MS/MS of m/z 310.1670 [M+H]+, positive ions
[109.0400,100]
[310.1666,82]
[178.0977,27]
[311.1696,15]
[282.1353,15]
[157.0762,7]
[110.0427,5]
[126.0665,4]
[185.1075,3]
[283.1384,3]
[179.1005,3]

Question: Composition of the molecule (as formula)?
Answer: C17H19N5O
Question: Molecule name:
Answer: 3-{methyl[1-(1-methyl-1H-pyrazole-3-carbonyl)pyrrolidin-3-yl]amino}benzonitrile
Question: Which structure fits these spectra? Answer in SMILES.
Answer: CN(c1cccc(C#N)c1)C1CCN(C(=O)c2ccn(C)n2)C1
Question: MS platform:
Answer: Bruker timsTOF Pro 2
Question: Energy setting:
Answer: 20 eV
Question: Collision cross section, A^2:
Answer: 166.1
